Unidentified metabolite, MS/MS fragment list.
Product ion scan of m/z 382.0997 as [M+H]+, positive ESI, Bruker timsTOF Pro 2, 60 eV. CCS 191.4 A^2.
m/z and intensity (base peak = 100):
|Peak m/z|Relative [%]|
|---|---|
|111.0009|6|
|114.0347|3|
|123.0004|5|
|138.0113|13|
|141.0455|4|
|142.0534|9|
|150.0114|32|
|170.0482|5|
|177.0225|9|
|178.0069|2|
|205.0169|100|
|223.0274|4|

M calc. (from [M+H]+): 382.0997 - 1.0073 = 381.0924 Da
Taking C17H20ClN3O3S from the 151 candidates at 10 ppm (+2.7 ppm error, RDBE 9).
MS2 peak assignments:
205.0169 C10H6ClN2O+, loss of C7H15NO2S
177.0225 C9H6ClN2+, loss of C8H15NO3S
141.0455 C9H5N2+, loss of C8H16ClNO3S
Substructures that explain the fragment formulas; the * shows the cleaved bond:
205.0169 *C(=O)c1cn(-c2cccc(Cl)c2)cn1
177.0225 *c1cn(-c2cccc(Cl)c2)cn1
141.0455 *c1cccc(-n2cnc(*)c2)c1
Match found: C17H20ClN3O3S / CS(=O)(=O)CC1CCN(C(=O)c2cn(-c3cccc(Cl)c3)cn2)CC1
